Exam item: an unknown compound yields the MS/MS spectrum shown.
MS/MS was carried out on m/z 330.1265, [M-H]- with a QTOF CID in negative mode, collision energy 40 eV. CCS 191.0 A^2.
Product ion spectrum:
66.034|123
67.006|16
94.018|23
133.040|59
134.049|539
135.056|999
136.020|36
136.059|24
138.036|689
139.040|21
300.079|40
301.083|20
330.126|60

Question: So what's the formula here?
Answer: C17H18FN3O3
Question: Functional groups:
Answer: amide; benzene ring; pyrimidine; aryl fluoride
Question: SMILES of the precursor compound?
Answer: CCOc1ccc(CNC(=O)c2cc(=O)[nH]c(C3CC3)n2)cc1F
